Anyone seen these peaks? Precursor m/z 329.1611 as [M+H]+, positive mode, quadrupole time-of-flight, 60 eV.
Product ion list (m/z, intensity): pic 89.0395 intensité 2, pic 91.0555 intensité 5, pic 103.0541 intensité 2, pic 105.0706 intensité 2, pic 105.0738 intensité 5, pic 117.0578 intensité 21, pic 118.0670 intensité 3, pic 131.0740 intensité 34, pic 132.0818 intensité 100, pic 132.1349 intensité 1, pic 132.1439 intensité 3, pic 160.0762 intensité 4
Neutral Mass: 328.1535
Precursor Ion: C17H21N4O3+
Diagnostic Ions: 91.0555 = benzyl/tropylium
Formula: C17H20N4O3
Smiles: Cc1noc(C2CC(O)CN2C(=O)c2ccc3c(c2)N(C)CC3)n1
